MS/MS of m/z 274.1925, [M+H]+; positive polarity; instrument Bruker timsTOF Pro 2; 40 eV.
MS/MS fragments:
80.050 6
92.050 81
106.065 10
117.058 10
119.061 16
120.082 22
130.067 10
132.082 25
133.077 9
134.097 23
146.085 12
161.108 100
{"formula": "C16H23N3O", "smiles": "O=C(CN(Cc1ccccn1)C1CC1)N1CCCCC1", "name": "2-{cyclopropyl[(pyridin-2-yl)methyl]amino}-1-(piperidin-1-yl)ethan-1-one"}
